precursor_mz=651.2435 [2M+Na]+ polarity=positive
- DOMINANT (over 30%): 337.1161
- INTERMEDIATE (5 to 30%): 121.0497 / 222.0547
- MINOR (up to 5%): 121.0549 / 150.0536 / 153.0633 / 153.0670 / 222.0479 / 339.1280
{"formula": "C17H18N2O4", "precursor_ion": "C34H36N4NaO8+", "fragments": "337.1161 C17H18N2NaO4+, 222.0547 C14H8NO2+", "smiles": "NC(=O)C1CN(C(=O)COc2ccc3ccccc3c2)CCO1", "instrument": "Bruker timsTOF Pro 2", "collision_energy": "60 eV", "ccs": "237.2"}
